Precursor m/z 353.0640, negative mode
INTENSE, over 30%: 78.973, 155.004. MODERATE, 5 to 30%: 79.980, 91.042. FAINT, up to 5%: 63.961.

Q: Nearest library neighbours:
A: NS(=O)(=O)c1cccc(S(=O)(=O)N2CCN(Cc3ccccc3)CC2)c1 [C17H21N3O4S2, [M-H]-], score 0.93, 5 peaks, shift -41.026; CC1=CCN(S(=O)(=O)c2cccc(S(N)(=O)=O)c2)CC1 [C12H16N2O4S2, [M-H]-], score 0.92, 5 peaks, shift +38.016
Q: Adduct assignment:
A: [M-H]-
Q: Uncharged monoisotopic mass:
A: 354.0708
Q: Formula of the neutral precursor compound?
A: C15H18N2O4S2
Q: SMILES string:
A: CCc1cccc(C)c1NS(=O)(=O)c1cccc(S(N)(=O)=O)c1
Q: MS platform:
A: Bruker timsTOF Pro 2
Q: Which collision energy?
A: 60 eV
Q: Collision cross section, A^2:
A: 172.8
